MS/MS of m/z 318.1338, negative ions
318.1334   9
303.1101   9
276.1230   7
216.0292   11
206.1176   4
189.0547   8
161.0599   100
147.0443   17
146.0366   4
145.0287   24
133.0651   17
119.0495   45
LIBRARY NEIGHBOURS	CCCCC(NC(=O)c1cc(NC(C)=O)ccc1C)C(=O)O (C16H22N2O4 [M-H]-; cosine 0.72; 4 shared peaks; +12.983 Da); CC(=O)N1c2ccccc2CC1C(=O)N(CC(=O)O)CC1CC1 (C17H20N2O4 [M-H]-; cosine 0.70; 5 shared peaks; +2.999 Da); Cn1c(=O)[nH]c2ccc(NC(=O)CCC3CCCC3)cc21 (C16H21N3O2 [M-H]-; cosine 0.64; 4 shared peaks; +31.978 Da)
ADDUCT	[M-H]-
NEUTRAL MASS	319.1420
CANDIDATE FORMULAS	C12H21F4NO4 (+1.3 ppm), C17H21NO5 (-2.8 ppm), C15H20F3NO3 (+4.9 ppm); 16 CHNOPSFCl formulas within 5 ppm
FORMULA	C17H21NO5
FRAGMENTS	161.0599 C10H9O2-; 147.0443 C9H7O2-; 145.0287 C9H5O2-; 133.0651 C9H9O-; 119.0495 C8H7O-
SMILES	CCOCCCN1C(=O)C(O)=C(C(C)=O)C1c1ccc(O)cc1
INSTRUMENT	Orbitrap ID-X
COLLISION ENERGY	NCE 45%
